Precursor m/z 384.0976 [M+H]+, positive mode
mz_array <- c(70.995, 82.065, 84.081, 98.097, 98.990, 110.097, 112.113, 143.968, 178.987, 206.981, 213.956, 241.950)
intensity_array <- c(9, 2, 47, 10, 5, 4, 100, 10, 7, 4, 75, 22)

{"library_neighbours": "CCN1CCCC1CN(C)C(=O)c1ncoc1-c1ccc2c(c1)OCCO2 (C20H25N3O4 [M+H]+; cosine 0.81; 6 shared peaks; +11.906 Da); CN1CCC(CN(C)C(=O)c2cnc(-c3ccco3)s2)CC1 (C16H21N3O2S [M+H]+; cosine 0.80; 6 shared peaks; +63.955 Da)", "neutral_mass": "383.0893", "formula": "C17H22ClN3OS2", "groups": "amide, tertiary amine, pyrrolidine, thiophene, thiazole, aryl chloride", "smiles": "Clc1ccc(-c2nc(CC(=O)N(C)CC3CCCN3CC)cs2)s1", "instrument": "Bruker timsTOF Pro 2", "collision_energy": "60 eV", "ccs": "183.2"}
